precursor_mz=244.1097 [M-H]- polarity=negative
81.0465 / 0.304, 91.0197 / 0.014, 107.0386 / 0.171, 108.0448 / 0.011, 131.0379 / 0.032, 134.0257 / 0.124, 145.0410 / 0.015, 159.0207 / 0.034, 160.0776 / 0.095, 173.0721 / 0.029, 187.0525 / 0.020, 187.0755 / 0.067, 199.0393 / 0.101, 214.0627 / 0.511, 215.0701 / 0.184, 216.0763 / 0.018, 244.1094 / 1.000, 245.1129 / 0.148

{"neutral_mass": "245.1164", "formula": "C13H15N3O2", "precursor_ion": "C13H14N3O2-", "groups": "amide; benzene ring; pyrazole", "smiles": "CCOc1cccc(NC(=O)c2cc(C)n[nH]2)c1", "name": "N-(3-ethoxyphenyl)-3-methyl-1H-pyrazole-5-carboxamide", "instrument": "Bruker timsTOF Pro 2", "collision_energy": "stepped 20/40/60 eV", "ccs": "163.4"}
